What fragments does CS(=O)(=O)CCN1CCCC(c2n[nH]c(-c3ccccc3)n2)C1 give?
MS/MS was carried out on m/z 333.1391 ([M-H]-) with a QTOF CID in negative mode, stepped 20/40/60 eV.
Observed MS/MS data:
strong (>30%): 227.1293
medium (5-30%): 93.0012 157.0645 333.1413
weak (<5%): 81.0316 170.0740
